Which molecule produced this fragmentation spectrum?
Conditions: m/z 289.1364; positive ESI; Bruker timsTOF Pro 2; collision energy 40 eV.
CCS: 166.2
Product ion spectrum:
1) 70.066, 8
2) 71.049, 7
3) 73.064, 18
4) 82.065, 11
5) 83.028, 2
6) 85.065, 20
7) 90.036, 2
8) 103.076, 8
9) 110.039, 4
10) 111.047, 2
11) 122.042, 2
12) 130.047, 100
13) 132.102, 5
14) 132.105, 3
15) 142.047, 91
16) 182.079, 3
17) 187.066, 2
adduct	[M+H]+
formula	C13H18F2N2O3
smiles	C(OC)C(C)(CO)NCC(=O)Nc1ccc(F)cc1F
name	N-(2,4-difluorophenyl)-2-[(1-hydroxy-3-methoxy-2-methylpropan-2-yl)amino]acetamide
